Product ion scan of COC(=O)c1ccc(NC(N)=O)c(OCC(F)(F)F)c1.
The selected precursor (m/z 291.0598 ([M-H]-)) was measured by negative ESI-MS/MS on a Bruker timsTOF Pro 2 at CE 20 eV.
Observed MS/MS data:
130.030 0.10
160.041 0.67
174.020 0.42
187.028 0.12
188.035 0.19
208.042 1.00
228.048 0.27
248.054 0.11
